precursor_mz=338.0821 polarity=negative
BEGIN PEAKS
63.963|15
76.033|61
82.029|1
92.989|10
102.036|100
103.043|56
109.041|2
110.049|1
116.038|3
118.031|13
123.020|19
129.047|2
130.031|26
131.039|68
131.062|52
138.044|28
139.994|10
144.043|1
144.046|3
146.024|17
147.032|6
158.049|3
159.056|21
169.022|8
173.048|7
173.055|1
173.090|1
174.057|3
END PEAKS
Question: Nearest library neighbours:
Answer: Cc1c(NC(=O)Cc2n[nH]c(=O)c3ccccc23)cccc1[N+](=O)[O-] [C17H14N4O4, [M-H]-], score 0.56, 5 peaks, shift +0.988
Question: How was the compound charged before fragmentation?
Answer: [M-H]-
Question: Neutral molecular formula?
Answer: C14H17N3O5S
Question: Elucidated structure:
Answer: c1(C)onc(C)c1NC(=O)c1cccc(S(=O)(=O)N(C)OC)c1
Question: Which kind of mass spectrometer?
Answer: Bruker timsTOF Pro 2
Question: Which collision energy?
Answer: 60 eV
Question: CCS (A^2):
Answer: 179.7
